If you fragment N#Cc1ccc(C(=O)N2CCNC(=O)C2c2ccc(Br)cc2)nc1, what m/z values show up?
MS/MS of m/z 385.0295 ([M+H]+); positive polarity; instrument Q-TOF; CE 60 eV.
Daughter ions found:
short:
90.047 [C7H6+], 104.062
medium:
76.019 [C5H2N+], 117.045 [C7H5N2+], 121.040 [C6H5N2O+], 131.026 [C7H3N2O+], 144.057 [C8H6N3+], 168.965 [C7H6Br+], 171.068 [C9H7N4+], 174.068 [C9H8N3O+]
tall:
103.029 [C6H3N2+], 130.041 [C7H4N3+]
CCS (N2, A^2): 185.4
